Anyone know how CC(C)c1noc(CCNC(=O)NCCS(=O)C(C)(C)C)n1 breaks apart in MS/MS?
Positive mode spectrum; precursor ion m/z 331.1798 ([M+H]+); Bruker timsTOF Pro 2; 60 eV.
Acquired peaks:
>30%	77.0063 [C2H5OS+]
5-30%	70.0295 [C3H4NO+]; 98.0244; 127.0876 [C6H11N2O+]
<5%	85.0398 [C3H5N2O+]; 85.0770 [C4H9N2+]; 87.0556 [C3H7N2O+]; 92.0497; 139.0858 [C7H11N2O+]
